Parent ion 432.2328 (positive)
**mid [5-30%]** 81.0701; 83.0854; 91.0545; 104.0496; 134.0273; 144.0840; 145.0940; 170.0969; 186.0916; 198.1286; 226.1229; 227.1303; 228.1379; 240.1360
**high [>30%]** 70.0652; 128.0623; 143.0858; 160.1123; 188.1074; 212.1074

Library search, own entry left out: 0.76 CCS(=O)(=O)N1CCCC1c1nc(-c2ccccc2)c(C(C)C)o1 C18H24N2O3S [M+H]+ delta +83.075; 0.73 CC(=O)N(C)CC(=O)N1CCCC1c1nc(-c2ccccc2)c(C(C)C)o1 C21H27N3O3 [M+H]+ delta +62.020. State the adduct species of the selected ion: [M+H]+. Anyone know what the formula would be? C23H33N3O3S. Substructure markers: 70.0652 = pyrrolinium (proline/pyrrolidine immonium). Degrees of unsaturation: 9. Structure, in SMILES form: CC(C)c1oc(C2CCCN2S(=O)(=O)N(C)C2CCCCC2)nc1-c1ccccc1. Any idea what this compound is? N-cyclohexyl-N-methyl-2-[4-phenyl-5-(propan-2-yl)-1,3-oxazol-2-yl]pyrrolidine-1-sulfonamide. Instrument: Bruker timsTOF Pro 2. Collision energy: 60 eV. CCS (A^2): 207.7.
